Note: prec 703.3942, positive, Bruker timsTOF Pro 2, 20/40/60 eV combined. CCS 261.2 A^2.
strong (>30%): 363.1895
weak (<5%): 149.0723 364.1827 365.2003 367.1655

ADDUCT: [2M+Na]+
NEUTRAL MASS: 340.2012
FORMULA: C18H24N6O
PRECURSOR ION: C36H48N12NaO2+
FRAGMENTS: 363.1895 C18H24N6NaO+
SMILES: C(=O)(c1ccc(N(C)C)nc1)N1CCC(c2nnc3n2CCC3)CC1
